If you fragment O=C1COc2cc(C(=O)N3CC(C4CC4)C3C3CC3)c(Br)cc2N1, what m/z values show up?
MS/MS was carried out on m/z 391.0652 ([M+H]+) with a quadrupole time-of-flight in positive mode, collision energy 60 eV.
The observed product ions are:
90.035 / 33 | 91.042 / 59 | 119.025 / 37 | 119.037 / 164 | 134.047 / 81 | 142.949 / 246 | 147.056 / 47 | 169.961 / 94 | 175.050 / 106 | 176.058 / 172 | 182.946 / 42 | 183.940 / 198 | 197.957 / 254 | 203.047 / 50 | 204.053 / 148 | 223.936 / 146 | 225.950 / 999 | 252.961 / 38 | 253.945 / 534
Collision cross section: 181.6
